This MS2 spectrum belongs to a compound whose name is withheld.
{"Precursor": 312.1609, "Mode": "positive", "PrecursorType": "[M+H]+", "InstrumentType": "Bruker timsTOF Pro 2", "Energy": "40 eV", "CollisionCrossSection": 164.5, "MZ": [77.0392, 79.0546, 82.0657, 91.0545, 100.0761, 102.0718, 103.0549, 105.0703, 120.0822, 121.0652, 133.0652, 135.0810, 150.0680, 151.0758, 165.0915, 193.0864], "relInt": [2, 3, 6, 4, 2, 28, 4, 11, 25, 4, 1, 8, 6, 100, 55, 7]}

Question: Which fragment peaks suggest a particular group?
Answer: 91.0545 = benzyl/tropylium
Question: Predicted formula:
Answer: C16H22FNO4
Question: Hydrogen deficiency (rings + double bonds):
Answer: 6
Question: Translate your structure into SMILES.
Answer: COc1cc(CCC(=O)N2CC(F)CC2CO)cc(OC)c1
